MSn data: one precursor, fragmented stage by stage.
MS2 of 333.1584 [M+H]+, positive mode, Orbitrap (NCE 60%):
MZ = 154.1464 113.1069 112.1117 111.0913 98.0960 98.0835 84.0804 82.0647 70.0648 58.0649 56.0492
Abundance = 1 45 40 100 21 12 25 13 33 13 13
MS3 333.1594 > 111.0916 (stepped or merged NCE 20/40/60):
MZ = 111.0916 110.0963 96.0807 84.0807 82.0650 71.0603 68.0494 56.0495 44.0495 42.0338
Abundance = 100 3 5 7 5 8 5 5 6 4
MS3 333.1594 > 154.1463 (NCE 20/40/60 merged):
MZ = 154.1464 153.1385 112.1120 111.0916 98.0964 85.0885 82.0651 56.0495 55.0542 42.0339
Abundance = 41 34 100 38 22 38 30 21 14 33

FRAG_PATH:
C13H25N4O4S+ -(C7H14N2O4S)-> C6H11N2+
C13H25N4O4S+ -(C4H7N2O4S)-> C9H18N2+
- From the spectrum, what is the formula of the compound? C13H24N4O4S
- Write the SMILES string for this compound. CC(C)(O)CN1CCN(S(=O)(=O)c2c(N)noc2C)CC1C
